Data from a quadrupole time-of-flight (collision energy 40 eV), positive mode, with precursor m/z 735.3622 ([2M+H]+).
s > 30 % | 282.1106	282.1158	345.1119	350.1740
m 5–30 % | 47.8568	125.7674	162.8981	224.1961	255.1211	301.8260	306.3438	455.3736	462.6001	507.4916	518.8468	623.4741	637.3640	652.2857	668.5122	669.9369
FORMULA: C22H25NO4
SMILES: O=C(O)c1cccc(CCNC(=O)C(OC2CCCC2)c2ccccc2)c1
